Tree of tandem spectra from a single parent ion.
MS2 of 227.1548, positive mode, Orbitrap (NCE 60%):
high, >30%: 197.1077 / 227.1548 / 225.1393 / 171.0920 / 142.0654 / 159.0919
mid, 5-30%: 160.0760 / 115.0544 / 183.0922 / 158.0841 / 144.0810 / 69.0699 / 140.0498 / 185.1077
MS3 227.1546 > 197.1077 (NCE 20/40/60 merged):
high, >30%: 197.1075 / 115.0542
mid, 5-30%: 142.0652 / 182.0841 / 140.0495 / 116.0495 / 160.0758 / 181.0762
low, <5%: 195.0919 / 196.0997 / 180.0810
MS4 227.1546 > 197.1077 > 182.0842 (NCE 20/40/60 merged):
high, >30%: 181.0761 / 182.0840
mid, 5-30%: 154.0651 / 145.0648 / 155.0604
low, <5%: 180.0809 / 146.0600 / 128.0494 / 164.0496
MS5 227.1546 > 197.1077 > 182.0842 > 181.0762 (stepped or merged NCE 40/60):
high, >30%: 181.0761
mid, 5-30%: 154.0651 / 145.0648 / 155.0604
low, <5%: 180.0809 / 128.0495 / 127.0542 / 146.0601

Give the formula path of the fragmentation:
C15H19N2+ -(C2H6)-> C13H13N2+ -(CH3)-> C12H10N2+ -(H)-> C12H9N2+
Adduct	[M+H]+
Formula	C15H18N2
Smiles	Cc1cc(N2CCCCC2)nc2ccccc12
